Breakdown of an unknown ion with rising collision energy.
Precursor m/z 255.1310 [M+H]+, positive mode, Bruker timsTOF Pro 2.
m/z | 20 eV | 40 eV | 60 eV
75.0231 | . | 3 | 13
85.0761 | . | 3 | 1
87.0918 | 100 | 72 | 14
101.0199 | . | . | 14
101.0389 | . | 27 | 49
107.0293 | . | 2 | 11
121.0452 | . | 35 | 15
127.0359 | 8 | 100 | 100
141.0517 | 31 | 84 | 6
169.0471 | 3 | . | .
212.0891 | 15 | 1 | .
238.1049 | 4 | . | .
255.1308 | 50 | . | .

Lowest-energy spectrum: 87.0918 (C4H11N2+) on top. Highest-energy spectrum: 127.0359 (C7H5F2+) on top.
Label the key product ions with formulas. 212.0891 C11H12F2NO+; 141.0517 C8H7F2+; 127.0359 C7H5F2+; 121.0452 C8H6F+; 107.0293 C7H4F+; 101.0389 C8H5+; 87.0918 C4H11N2+; 75.0231 C6H3+
Elemental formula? C13H16F2N2O
Suggested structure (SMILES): C(CC(=O)N1CCNCC1)c1ccc(F)cc1F
